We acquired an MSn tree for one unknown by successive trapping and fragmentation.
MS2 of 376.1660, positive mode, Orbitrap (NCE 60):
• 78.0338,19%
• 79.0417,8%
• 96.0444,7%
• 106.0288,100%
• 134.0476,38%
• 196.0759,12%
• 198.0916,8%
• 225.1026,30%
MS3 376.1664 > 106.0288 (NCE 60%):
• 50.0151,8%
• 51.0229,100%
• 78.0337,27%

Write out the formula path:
C22H22N3O3+ -(C16H18N2O2)-> C6H4NO+
adduct	[M+H]+
formula	C22H21N3O3
smiles	C(=O)(NC(Cc1ccccc1)C(=O)Nc1ccc(OC)cc1)c1cccnc1
